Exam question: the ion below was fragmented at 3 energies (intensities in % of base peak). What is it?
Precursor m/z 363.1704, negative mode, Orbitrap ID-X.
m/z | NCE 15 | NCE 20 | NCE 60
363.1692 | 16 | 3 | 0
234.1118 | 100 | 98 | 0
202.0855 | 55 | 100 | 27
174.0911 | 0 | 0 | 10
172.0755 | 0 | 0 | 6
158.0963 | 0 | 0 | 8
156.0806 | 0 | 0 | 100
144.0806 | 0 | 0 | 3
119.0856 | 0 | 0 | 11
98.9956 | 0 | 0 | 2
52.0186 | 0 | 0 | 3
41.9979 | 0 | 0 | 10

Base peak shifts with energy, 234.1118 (C13H16NO3-) first, then 156.0806 (C11H10N-) at the top of the ramp.
1. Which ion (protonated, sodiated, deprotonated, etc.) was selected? [M-H]-
2. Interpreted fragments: 234.1118 C13H16NO3-, 202.0855 C12H12NO2-, 174.0911 C11H12NO-, 156.0806 C11H10N-, 119.0856 C9H11-
3. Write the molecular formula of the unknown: C22H24N2O3
4. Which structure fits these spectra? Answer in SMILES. C(Cc1c[nH]c2ccccc12)(NC(=O)c1c(C)cc(C)cc1C)C(=O)OC
